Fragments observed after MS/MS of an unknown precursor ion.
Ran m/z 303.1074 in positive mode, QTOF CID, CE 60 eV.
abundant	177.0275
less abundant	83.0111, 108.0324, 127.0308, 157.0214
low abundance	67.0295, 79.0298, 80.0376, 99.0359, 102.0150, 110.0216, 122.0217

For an [M+H]+ ion, the uncharged species has mass 303.1074 - 1.0073 = 302.1001 Da.
The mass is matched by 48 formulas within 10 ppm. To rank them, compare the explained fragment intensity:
C12H13F3N4O2 +3.5 ppm, 100%
C15H12F2N4O +7.3 ppm, 100%
C13H17F2N2O2P +1.8 ppm, 99%
C10H10N10O2 +4.3 ppm, 98%
C10H18N6OS2 +5.9 ppm, 98%
C12H13F3N4O2 and C15H12F2N4O explain the fragments about equally well. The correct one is C12H13F3N4O2 (+3.5 ppm, RDBE 7).
What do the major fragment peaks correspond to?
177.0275 C6H4F3N2O+, loss of C6H10N2O
157.0214 C6H3F2N2O+, loss of C6H11FN2O
83.0111 C2H2F3+, loss of C10H12N4O2
Structure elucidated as Cc1cc(CN(C)C(=O)c2ccn(CC(F)(F)F)n2)no1; its formula is C12H13F3N4O2.
